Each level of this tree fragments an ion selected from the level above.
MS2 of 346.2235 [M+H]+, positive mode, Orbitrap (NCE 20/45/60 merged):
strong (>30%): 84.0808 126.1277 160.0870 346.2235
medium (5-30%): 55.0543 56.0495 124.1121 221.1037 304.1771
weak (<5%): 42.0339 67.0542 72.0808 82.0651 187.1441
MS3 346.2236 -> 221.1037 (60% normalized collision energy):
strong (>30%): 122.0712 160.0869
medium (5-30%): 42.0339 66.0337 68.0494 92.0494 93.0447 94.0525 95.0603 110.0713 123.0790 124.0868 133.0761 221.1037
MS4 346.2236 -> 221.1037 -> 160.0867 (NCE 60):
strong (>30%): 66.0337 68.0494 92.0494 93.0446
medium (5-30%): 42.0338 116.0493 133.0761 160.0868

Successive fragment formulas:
C18H28N5O2+ -(C8H15N)-> C10H13N4O2+ -(CH3NO2)-> C9H10N3+
{"formula": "C18H27N5O2", "smiles": "Cc1cc(N2CC3OC(=O)N(C4CCN(C(C)C)CC4)C3C2)ncn1"}
